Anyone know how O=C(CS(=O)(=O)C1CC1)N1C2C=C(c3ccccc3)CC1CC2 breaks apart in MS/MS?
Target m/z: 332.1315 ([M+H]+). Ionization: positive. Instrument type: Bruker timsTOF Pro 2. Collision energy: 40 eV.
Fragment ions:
> 91.055 100 (C7H7+)
> 128.062 2 (C10H8+)
> 141.070 16 (C11H9+)
> 154.078 7 (C12H10+)
> 169.101 12 (C13H13+)
